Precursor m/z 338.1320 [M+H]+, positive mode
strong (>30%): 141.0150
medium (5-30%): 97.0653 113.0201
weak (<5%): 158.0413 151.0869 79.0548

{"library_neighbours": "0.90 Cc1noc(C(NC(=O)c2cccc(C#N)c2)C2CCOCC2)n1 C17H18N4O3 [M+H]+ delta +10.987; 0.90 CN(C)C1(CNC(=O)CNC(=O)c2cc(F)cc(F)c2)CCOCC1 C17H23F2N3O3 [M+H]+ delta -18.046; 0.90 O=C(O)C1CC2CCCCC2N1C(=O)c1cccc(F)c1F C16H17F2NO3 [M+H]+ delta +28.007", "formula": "C16H17F2N3O3", "smiles": "Cc1noc(C(NC(=O)c2cc(F)ccc2F)C2CCOCC2)n1", "instrument": "Bruker timsTOF Pro 2", "collision_energy": "40 eV", "ccs": "177.3"}
